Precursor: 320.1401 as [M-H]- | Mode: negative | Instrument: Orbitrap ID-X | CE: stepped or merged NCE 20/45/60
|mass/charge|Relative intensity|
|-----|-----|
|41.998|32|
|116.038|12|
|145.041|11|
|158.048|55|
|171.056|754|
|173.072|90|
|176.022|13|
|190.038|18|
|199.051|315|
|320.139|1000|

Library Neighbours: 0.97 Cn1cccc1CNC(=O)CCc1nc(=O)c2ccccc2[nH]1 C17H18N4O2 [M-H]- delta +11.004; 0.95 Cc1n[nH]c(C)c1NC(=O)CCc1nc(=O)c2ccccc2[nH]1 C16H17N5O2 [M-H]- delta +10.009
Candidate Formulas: C16H23ClF3N (+0.8 ppm), C19H19N3O2 (-1.1 ppm), C14H19F4N3O (+3.0 ppm); 17 CHNOPSFCl formulas within 5 ppm
Formula: C19H19N3O2
Precursor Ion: C19H18N3O2-
Groups: amide; benzene ring; pyrimidine
Smiles: CC(NC(=O)CCc1nc2ccccc2c(=O)[nH]1)c1ccccc1
